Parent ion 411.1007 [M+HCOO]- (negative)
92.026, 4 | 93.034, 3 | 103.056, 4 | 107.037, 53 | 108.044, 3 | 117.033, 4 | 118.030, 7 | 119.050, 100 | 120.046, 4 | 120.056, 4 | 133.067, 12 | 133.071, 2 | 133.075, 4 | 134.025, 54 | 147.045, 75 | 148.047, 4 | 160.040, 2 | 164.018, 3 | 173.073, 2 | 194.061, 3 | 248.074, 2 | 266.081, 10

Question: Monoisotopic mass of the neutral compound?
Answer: 366.1038
Question: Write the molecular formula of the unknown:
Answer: C20H18N2O3S
Question: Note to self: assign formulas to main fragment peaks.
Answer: 147.045 C9H7O2-; 134.025 C7H4NO2-; 133.067 C9H9O-; 119.050 C8H7O-; 107.037 C6H5NO-
Question: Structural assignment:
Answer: O=C(Nc1cccc(OCc2cscn2)c1)C1COc2ccccc2C1
Question: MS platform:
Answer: Bruker timsTOF Pro 2
Question: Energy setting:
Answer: 60 eV
Question: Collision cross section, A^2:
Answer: 199.6
